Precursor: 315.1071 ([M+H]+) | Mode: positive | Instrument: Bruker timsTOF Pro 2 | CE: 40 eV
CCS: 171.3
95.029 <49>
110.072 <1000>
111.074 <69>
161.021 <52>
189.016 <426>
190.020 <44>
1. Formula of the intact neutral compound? C13H13F3N4O2
2. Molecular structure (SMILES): Cn1cnnc1CCNC(=O)c1ccc(OC(F)(F)F)cc1
